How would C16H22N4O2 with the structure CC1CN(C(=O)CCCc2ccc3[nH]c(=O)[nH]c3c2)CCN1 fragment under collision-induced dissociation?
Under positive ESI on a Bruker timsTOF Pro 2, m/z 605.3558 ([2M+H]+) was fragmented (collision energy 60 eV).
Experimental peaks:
mass/charge:
84.080,101.108,121.078,147.056,175.086,185.072,203.082,246.126,286.155
Abundance:
0.06,1.00,0.10,0.05,0.04,0.10,0.81,0.09,0.09
ann:
C5H10N+,C5H13N2+,C7H9N2+,C8H7N2O+,C10H11N2O+,C11H9N2O+,C11H11N2O2+,C13H16N3O2+,C16H20N3O2+
